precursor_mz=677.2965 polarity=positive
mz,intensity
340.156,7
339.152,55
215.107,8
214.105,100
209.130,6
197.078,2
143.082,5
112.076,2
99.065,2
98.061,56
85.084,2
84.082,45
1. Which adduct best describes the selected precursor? [2M+H]+
2. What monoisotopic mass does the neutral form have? 338.1442
3. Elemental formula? C17H20F2N2O3
4. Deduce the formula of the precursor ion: C34H41F4N4O6+
5. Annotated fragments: 339.152 C17H21F2N2O3+, 98.061 C5H8NO+, 84.082 C5H10N+
6. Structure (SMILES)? O=C1CCCC(C(=O)NC2CCCC2Oc2cc(F)cc(F)c2)N1
7. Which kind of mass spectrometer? Bruker timsTOF Pro 2
8. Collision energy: 60 eV
9. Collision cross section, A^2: 247.7
